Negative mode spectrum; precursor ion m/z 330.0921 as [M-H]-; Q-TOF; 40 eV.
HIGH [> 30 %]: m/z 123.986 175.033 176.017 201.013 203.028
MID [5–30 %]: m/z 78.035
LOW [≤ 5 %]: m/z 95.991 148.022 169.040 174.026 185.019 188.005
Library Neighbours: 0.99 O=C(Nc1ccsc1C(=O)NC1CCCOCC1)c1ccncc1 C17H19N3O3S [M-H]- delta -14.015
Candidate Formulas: C16H17N3O3S (+0.9 ppm), C9H11F6N7 (+4.1 ppm), C16H20ClF2NS (+6.3 ppm); 65 CHNOPSFCl formulas within 10 ppm
Formula: C16H17N3O3S
Fragments: 176.017 C9H6NOS-; 175.033 C9H7N2S-; 123.986 C5H2NOS-
Groups: amide, pyridine, thiophene
Smiles: O=C(Nc1ccsc1C(=O)NC1CCCOC1)c1ccncc1
